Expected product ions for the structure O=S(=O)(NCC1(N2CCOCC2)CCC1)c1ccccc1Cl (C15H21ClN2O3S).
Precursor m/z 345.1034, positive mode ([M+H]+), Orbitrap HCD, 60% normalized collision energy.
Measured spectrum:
mz 51.0231 intens 2, mz 56.0496 intens 2, mz 67.0543 intens 14, mz 70.0652 intens 6, mz 82.0652 intens 9, mz 86.9997 intens 2, mz 88.0757 intens 35, mz 93.0335 intens 7, mz 94.0414 intens 5, mz 100.0757 intens 3, mz 110.9999 intens 3, mz 111.0441 intens 10, mz 121.0397 intens 4, mz 126.0913 intens 14, mz 129.0102 intens 23, mz 130.9717 intens 3, mz 139.0057 intens 100, mz 154.1226 intens 4, mz 158.9666 intens 5, mz 174.9615 intens 22
